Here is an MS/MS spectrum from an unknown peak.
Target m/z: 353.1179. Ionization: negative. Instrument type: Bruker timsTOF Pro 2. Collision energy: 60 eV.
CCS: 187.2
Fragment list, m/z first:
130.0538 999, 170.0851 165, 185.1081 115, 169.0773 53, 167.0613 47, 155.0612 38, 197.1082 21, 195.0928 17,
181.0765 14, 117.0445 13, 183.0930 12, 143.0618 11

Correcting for [M-H]-, the parent compound comes out at 353.1179 + 1.0073 = 354.1252 Da.
Mass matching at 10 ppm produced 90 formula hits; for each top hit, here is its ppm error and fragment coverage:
C14H16F2N6O3 -0.1 ppm, 100%
C16H22N2O5S +0.7 ppm, 100%
C19H19ClN4O +1.2 ppm, 100%
C18H19N4O2P +1.7 ppm, 100%
Equally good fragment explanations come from C19H19ClN4O and C14H16F2N6O3. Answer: C19H19ClN4O, with +1.2 ppm error and RDBE 12.
Interpretation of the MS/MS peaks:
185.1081 C12H13N2-, loss of C7H5ClN2O
170.0851 C11H10N2-, loss of C8H8ClN2O
169.0773 C11H9N2-, loss of C8H9ClN2O
167.0613 C11H7N2-, loss of C8H11ClN2O
130.0538 C8H6N2-, loss of C11H12ClN2O
The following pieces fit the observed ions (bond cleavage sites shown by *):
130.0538 *Cc1nc2ccccc2[nH]1
The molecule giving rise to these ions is O=C(c1ccc(Cl)cn1)N1CCC(Cc2nc3ccccc3[nH]2)CC1 (C19H19ClN4O).
